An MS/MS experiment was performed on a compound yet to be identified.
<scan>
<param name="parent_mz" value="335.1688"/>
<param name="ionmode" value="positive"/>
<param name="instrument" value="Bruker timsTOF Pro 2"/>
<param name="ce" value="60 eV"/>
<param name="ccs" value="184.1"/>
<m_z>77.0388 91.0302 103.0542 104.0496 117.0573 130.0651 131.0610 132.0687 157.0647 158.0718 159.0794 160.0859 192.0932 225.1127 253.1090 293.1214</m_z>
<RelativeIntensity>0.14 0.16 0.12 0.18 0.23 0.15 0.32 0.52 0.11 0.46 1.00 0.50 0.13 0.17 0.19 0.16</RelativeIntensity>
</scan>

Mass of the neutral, [M+H]+ basis: 335.1688 - 1.0073 = 334.1615 Da
Accurate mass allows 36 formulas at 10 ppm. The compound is C17H20F2N4O (+3.0 ppm, 9 rings plus double bonds).
What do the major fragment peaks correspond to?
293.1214 C14H15F2N4O+, loss of propene (C3H6)
253.1090 C14H13N4O+, loss of C3H8F2
225.1127 C13H13N4+, loss of C4H8F2O
160.0859 C9H10N3+, loss of C8H11F2NO
158.0718 C9H8N3+, loss of C8H13F2NO
Explained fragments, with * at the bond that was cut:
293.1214 *c1cc(C(=O)N2CC(F)C(F)C2)c2cnn(C(C)C)c2n1
160.0859 *c1cc(*)c2cnn(C(C)C)c2n1
Everything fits CC(C)n1ncc2c(C(=O)N3CC(F)C(F)C3)cc(C3CC3)nc21, a C17H20F2N4O molecule.
